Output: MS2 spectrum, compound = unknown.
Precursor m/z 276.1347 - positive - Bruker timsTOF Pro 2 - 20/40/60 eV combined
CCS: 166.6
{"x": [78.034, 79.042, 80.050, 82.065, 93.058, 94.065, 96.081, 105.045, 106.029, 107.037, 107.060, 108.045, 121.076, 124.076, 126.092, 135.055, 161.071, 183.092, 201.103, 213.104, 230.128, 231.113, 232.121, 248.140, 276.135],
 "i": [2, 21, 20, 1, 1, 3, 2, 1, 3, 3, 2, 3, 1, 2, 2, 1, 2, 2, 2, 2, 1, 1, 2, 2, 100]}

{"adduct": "[M+H]+", "formula": "C14H17N3O3", "smiles": "NC(=O)C12CCOCC1CN(C(=O)c1ccncc1)C2", "name": "(3aR,7aR)-2-(pyridine-4-carbonyl)-octahydropyrano[3,4-c]pyrrole-7a-carboxamide"}
